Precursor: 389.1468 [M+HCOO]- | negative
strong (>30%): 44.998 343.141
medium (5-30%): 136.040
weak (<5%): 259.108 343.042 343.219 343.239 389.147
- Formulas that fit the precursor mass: C17H20N4O4 (+0.4 ppm), C11H26Cl2N6O2 (-2.4 ppm), C14H21FN4O5 (-2.9 ppm), C16H24O8 (+4.3 ppm), C16H25ClN2O4 (-4.9 ppm); 33 CHNOPSFCl formulas within 5 ppm
- Which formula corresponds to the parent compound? C17H20N4O4
- Characteristic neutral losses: CH2O2 (formic acid from the adduct) to 343.141
- Structure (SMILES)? C1CCCCC1(NC(=O)Nc1ccc2c(c1)OCO2)c1nc(C)no1
- Instrument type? Orbitrap ID-X
- Which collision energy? 15% (normalized)
